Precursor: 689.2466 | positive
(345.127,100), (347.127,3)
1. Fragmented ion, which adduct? [2M+H]+
2. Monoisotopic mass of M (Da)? 344.1195
3. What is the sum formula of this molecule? C18H20N2O3S
4. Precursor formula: C36H41N4O6S2+
5. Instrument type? Bruker timsTOF Pro 2
6. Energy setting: 20 eV
7. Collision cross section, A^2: 240.7
